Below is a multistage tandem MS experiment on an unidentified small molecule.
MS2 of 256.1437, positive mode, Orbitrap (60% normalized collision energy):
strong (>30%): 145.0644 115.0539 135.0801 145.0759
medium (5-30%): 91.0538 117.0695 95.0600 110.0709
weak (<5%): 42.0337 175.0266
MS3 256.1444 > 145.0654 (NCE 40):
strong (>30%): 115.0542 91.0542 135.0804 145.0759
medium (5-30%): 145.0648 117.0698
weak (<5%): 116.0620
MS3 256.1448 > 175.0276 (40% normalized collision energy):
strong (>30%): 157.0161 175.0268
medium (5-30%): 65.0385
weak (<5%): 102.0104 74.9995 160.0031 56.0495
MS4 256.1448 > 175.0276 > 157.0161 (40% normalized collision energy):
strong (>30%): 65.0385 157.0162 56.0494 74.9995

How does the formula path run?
C15H18N3O+ -(C5H9N3)-> C10H9O+
Selected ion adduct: [M+H]+. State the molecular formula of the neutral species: C15H17N3O. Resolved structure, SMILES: Cc1n[nH]c(C)c1NC(=O)c1ccc2c(c1)CCC2.
